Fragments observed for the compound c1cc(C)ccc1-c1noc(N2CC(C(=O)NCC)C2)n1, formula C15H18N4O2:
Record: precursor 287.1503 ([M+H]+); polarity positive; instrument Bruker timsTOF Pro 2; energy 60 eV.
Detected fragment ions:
(72.045) 3 / (77.041) 7 / (79.055) 3 / (91.055) 100 / (99.055) 2 / (100.077) 3 / (104.050) 5 / (116.051) 3 / (117.057) 4 / (131.061) 10 / (133.077) 3 / (145.077) 4 / (146.080) 2 / (159.056) 7
